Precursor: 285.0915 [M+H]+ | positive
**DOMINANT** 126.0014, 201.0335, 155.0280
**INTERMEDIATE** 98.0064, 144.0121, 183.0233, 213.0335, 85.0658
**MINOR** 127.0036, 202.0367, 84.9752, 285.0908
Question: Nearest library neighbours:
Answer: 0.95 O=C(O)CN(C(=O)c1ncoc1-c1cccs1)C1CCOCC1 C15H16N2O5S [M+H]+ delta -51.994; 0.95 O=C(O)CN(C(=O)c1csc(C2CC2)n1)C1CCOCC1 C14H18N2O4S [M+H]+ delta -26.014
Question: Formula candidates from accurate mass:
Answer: C12H16N2O4S (+4.0 ppm), C11H19Cl2FN2O (-5.7 ppm), C7H17ClN6O2S (+7.0 ppm); 38 CHNOPSFCl formulas within 10 ppm
Question: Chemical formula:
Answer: C12H16N2O4S
Question: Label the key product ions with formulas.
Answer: 201.0335 C7H9N2O3S+, 155.0280 C6H7N2OS+, 126.0014 C5H4NOS+
Question: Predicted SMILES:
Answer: Cc1nc(C(=O)N(CC(=O)O)C2CCOCC2)cs1
Question: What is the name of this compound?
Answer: 2-[1-(2-methyl-1,3-thiazol-4-yl)-N-(oxan-4-yl)formamido]acetic acid
Question: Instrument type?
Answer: Bruker timsTOF Pro 2
Question: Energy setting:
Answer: stepped 20/40/60 eV
